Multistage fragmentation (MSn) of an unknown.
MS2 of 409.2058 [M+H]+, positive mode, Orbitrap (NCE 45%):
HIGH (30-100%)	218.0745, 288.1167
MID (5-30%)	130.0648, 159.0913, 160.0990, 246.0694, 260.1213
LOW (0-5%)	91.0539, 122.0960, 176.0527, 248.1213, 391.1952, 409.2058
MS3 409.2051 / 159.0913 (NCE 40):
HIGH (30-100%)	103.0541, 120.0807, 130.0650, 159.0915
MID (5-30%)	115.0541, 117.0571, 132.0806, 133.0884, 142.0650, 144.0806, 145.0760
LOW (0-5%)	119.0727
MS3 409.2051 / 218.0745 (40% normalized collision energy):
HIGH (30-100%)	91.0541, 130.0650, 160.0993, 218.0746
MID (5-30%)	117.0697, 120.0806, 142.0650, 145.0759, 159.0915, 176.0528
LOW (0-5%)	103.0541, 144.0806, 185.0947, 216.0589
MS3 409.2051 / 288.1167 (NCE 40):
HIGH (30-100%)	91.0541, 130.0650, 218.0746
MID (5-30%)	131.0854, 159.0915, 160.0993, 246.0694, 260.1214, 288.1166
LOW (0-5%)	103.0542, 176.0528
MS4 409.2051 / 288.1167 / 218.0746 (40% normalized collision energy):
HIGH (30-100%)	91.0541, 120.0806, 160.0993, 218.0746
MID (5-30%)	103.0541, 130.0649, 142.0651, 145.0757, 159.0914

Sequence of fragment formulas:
C23H29N4OS+, minus C12H17NO gives C11H12N3S+
C23H29N4OS+, minus C8H11N gives C15H18N3OS+, minus C4H6O gives C11H12N3S+
1. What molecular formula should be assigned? C23H28N4OS
2. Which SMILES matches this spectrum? CCCn1c(CCc2ccccc2)nnc1SCC(=O)Nc1c(C)cccc1C
3. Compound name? N-(2,6-dimethylphenyl)-2-{[5-(2-phenylethyl)-4-propyl-4H-1,2,4-triazol-3-yl]sulfanyl}acetamide
